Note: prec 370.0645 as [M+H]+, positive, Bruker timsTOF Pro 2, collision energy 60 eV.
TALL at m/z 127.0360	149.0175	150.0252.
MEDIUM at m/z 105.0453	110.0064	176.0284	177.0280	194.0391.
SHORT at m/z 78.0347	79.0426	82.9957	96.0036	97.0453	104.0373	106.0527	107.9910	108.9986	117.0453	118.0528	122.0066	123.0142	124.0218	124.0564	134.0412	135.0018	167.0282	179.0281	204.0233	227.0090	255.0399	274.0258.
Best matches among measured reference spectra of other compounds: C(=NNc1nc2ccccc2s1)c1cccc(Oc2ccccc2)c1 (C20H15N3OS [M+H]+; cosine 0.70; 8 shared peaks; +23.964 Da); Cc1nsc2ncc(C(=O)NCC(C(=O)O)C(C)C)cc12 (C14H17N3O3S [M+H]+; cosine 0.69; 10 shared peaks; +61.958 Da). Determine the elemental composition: C16H11F4N3OS. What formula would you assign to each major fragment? 204.0233 C9H6N3OS+, 194.0391 C8H8N3OS+, 179.0281 C8H7N2OS+. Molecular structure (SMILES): FC(F)(F)C(NC(=O)c1cnc2snc(C)c2c1)c1ccc(F)cc1.
